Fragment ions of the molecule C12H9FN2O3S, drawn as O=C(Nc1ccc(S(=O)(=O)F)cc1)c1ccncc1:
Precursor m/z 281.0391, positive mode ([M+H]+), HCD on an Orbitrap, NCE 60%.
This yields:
tall [> 30 %]: [79.0413 [C5H5N+]]
medium [5–30 %]: [80.0491 [C5H6N+],96.0440,111.0311]
short [≤ 5 %]: [65.0382,78.0334 [C5H4N+],106.0284 [C6H4NO+],281.0394 [C12H10FN2O3S+]]
